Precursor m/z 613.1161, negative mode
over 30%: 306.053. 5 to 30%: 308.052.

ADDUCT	[2M-H]-
FORMULA	C15H14ClNO4
FRAGMENTS	306.053 C15H13ClNO4-
INSTRUMENT	Bruker timsTOF Pro 2
COLLISION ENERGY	20 eV
CCS	234.3
